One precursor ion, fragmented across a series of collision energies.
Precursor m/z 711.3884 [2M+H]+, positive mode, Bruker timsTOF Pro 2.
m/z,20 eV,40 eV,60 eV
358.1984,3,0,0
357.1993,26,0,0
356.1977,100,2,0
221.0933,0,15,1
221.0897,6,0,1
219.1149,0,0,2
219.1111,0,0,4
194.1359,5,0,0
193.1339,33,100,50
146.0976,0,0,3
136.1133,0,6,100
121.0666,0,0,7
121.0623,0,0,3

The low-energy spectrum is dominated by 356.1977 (C20H26N3O3+), the high-energy spectrum by 136.1133 (C9H14N+).
Top-ranked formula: C20H25N3O3. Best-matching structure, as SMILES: C(=O)(NCC(=O)Nc1c(C)cc(C)cc1C)NCc1cccc(OC)c1. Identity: 2-({[(3-methoxyphenyl)methyl]carbamoyl}amino)-N-(2,4,6-trimethylphenyl)acetamide.
